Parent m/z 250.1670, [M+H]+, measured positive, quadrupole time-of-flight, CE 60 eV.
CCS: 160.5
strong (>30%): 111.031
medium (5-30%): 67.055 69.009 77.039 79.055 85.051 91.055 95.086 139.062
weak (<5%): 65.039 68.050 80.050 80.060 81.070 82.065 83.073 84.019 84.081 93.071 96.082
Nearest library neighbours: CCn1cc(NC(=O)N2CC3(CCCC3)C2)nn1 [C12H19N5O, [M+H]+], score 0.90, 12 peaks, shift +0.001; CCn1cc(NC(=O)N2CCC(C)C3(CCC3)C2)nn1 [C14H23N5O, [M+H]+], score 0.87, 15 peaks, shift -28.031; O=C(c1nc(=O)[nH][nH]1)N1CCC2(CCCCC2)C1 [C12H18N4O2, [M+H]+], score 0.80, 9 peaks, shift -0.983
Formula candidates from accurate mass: C12H19N5O (+3.1 ppm), C11H24ClN3O (-4.3 ppm), C12H27NS2 (+4.9 ppm), C11H23NO5 (+8.4 ppm); 6 CHNOPSFCl formulas within 10 ppm
Deduce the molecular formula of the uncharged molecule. C12H19N5O
Which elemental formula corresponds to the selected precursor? C12H20N5O+
Formula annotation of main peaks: 139.062 C5H7N4O+, 111.031 C3H3N4O+, 95.086 C7H11+, 91.055 C7H7+, 85.051 C2H5N4+, 77.039 C6H5+, 69.009 C2HN2O+, 67.055 C5H7+
Calc. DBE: 6
Best-matching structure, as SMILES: CCn1cc(NC(=O)N2CCCC3(CC3)C2)nn1
